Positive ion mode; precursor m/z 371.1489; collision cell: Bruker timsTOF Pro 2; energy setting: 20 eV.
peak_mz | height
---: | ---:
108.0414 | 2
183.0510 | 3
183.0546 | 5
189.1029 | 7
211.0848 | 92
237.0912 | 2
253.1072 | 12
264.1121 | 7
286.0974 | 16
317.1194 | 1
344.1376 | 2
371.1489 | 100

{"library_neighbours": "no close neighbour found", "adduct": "[M+Na]+", "formula": "C20H20N4O2", "fragments": "264.1121 C16H14N3O+, 253.1072 C14H13N4O+, 211.0848 C11H12N2NaO+, 189.1029 C11H13N2O+", "groups": "amide; aniline nitrogen; benzene ring", "smiles": "O=C(Nc1ccc(NCc2noc(Cc3ccccc3)n2)cc1)C1CC1", "name": "N-(4-{[(5-benzyl-1,2,4-oxadiazol-3-yl)methyl]amino}phenyl)cyclopropanecarboxamide"}
